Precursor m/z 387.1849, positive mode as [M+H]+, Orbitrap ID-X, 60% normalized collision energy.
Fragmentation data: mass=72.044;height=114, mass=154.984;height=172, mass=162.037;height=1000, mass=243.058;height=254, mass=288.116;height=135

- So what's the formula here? C20H26N4O2S
- SMILES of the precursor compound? COCCCNc1c(-c2cccc(C)c2)nc2sc(C(=O)N(C)C)c(C)n12
- Proposed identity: 5-[(3-METHOXYPROPYL)AMINO]-N,N,3-TRIMETHYL-6-(3-METHYLPHENYL)IMIDAZO[2,1-B][1,3]THIAZOLE-2-CARBOXAMIDE
